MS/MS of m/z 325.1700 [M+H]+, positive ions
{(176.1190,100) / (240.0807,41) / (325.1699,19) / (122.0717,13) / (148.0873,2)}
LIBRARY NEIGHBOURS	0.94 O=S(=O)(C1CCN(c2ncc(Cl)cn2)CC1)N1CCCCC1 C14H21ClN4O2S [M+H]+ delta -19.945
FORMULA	C15H24N4O2S
FRAGMENTS	240.0807 C10H14N3O2S+, 176.1190 C10H14N3+, 122.0717 C6H8N3+
SMILES	Cc1cnc(N2CCC(S(=O)(=O)N3CCCCC3)CC2)nc1
INSTRUMENT	Bruker timsTOF Pro 2
COLLISION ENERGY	20 eV
CCS	174.6
